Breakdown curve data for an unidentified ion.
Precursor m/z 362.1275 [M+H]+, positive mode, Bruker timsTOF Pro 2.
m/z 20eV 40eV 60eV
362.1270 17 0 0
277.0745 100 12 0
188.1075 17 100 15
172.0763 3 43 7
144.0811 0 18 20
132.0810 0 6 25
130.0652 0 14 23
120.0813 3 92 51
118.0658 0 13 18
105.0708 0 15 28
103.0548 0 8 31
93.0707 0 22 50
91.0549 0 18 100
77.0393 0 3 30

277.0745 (C14H14ClN2O2+) rules the low-energy spectrum, and 91.0549 (C7H7+) rules the high-energy one.
Fragments: 277.0745 C14H14ClN2O2+, 188.1075 C12H14NO+, 172.0763 C11H10NO+, 144.0811 C10H10N+, 132.0810 C9H10N+, 130.0652 C9H8N+, 120.0813 C8H10N+, 118.0658 C8H8N+
Formula: C18H20ClN3O3
Smiles: Cc1noc(Cl)c1CC(=O)NCc1ccc(CN2CCCC2=O)cc1
